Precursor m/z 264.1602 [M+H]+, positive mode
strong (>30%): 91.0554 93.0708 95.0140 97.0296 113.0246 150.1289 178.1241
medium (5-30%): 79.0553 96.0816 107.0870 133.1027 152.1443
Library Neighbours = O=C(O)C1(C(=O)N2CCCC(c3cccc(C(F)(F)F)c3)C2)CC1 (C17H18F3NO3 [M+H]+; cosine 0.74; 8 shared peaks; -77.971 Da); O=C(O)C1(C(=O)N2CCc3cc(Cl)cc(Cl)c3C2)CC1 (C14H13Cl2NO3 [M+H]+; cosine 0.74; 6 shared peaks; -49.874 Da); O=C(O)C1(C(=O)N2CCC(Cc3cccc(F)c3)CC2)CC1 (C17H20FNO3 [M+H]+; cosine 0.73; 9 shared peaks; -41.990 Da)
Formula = C15H21NO3
Smiles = O=C(O)C1(C(=O)N2CCCC3(CC=CCC3)C2)CC1
Name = 1-{2-azaspiro[5.5]undec-8-ene-2-carbonyl}cyclopropane-1-carboxylic acid
Instrument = Bruker timsTOF Pro 2
Collision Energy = 40 eV
Ccs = 158.6
